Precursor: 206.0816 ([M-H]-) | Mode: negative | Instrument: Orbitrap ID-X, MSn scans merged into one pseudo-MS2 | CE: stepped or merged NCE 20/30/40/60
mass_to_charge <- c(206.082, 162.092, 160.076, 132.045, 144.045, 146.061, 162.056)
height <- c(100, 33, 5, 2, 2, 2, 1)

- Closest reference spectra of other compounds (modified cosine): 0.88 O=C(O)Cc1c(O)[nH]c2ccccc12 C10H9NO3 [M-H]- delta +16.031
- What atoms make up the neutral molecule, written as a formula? C11H13NO3
- Neutral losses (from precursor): CO2 (carbon dioxide) to 162.092; CH2O2 (formic acid (or H2O + CO)) to 160.076
- SMILES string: COc1ccc2c(c1)NC(C(=O)O)CC2
